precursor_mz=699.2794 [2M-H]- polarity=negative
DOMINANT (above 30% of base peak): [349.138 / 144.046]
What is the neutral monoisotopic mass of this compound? 350.1431. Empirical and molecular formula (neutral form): C21H19FN2O2. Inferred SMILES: O=C(NC1CCC(c2ccc(F)cc2)C1)c1cc2ccccc2c(=O)[nH]1. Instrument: Bruker timsTOF Pro 2. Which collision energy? 60 eV. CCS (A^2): 258.3.
